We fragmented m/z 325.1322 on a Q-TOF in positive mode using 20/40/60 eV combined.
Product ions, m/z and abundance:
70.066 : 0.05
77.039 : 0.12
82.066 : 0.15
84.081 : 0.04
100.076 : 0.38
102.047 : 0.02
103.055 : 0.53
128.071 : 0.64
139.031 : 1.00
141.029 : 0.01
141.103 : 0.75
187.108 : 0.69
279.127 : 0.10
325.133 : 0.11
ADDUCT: [M+H]+
FORMULA: C16H21ClN2O3
SMILES: CC(c1ccc(Cl)cc1)N(C)C(=O)CN1CCCC1C(=O)O
